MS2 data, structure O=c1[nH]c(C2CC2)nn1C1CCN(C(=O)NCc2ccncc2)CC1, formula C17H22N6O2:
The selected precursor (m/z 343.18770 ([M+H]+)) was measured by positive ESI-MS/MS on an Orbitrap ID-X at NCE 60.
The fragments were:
+++ [30-100%]: [126.06589 [C5H8N3O+],164.08164 [C8H10N3O+],135.05499 [C7H7N2O+],121.07574 [C7H9N2+]]
++ [5-30%]: [68.04920 [C4H6N+],67.05396 [C5H7+],84.08047 [C5H10N+],93.05700 [C6H7N+],54.03363 [C3H4N+],82.06483 [C5H8N+],56.04927 [C3H6N+],107.06008 [C6H7N2+]]
